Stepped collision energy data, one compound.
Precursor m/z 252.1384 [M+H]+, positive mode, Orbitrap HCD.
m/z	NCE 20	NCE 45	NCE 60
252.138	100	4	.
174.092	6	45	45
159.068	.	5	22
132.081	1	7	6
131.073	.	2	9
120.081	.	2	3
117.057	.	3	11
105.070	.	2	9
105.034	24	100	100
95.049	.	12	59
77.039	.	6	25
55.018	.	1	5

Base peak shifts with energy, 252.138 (C17H18NO+) first, then 105.034 (C7H5O+) at the top of the ramp.
Fragment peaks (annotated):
174.092 C11H12NO+, 159.068 C10H9NO+, 117.057 C8H7N+, 105.034 C7H5O+, 77.039 C6H5+
From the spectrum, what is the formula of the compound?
C17H17NO
In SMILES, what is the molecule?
Cc1ccc(C)c(NC=CC(=O)c2ccccc2)c1
